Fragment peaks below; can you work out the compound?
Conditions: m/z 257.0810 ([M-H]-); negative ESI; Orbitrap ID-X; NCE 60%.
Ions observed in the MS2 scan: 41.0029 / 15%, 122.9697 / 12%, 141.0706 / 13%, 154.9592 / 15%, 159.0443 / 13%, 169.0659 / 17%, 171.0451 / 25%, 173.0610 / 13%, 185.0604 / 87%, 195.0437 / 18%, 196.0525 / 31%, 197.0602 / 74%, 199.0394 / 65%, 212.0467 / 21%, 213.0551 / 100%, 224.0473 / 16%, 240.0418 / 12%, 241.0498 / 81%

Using [M-H]-, the arithmetic 257.0810 + 1.0073 gives 258.0883 Da for M.
At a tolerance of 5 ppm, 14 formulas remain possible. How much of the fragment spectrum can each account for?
C10H15ClN4O2 -0.3 ppm, 91%
C15H14O4 -3.6 ppm, 91%
C6H16FN4O4P -4.0 ppm, 91%
Coverage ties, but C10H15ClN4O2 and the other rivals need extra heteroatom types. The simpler C15H14O4 is right (-3.6 ppm; RDBE 9).
Which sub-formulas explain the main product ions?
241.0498 C14H9O4-, loss of CH4
213.0551 C13H9O3-, loss of C2H4O
197.0602 C13H9O2-, loss of C2H4O2
196.0525 C13H8O2-, loss of C2H5O2
195.0437 C13H7O2-, loss of C2H6O2
To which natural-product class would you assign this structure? Shikimates and Phenylpropanoids; Stilbenoids
Family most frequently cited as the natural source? Polygonaceae
Output: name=Rhapontigenin; formula=C15H14O4; smiles=COc1ccc(C=Cc2cc(O)cc(O)c2)cc1O
